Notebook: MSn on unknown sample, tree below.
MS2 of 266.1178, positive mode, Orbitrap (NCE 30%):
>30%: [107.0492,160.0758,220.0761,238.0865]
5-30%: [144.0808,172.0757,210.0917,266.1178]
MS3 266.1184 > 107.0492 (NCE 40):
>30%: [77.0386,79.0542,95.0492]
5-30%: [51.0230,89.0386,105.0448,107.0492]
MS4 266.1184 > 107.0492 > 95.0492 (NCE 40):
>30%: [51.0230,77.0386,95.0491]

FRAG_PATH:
C17H16NO2+ -(C10H9NO)-> C7H7O+ -(C)-> C6H7O+
adduct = [M+H]+
formula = C17H15NO2
smiles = c1(OCC)ccccc1C=C1C(=O)Nc2ccccc21
